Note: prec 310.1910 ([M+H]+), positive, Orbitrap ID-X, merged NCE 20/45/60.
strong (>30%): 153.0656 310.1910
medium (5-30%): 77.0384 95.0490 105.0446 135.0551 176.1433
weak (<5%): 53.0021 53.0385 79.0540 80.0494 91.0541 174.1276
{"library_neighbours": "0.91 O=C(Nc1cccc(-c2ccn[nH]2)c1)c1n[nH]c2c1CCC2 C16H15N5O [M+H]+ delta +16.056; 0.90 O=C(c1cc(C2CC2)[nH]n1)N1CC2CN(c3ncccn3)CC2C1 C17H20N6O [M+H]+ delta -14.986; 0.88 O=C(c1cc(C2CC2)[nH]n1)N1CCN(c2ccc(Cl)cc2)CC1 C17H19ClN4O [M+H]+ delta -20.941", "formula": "C19H23N3O", "fragments": "176.1433 C12H18N+, 135.0551 C7H7N2O+, 105.0446 C6H5N2+, 95.0490 C6H7O+, 77.0384 C6H5+, 53.0021 C3HO+", "diagnostic_ions": "77.0384 = phenyl", "smiles": "O=C(c1cc(C2CC2)[nH]n1)N1CCC(Cc2ccccc2)CC1", "name": "4-BENZYL-1-(3-CYCLOPROPYL-1H-PYRAZOLE-5-CARBONYL)PIPERIDINE"}
